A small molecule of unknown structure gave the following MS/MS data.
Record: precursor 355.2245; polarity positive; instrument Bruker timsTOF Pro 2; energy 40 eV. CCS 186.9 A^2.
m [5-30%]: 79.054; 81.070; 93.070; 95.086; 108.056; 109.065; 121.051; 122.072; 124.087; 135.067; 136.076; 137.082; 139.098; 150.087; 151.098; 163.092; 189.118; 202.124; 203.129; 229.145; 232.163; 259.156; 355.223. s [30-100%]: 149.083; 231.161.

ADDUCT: [M+H]+
FRAGMENTS: 231.161 C13H19N4+, 151.098 C7H11N4+, 149.083 C7H9N4+
FORMULA: C19H26N6O
RDBE: 10
SMILES: n1c(CC2CC2)noc1C12CCCC1CN(c1nccnc1NCC)C2
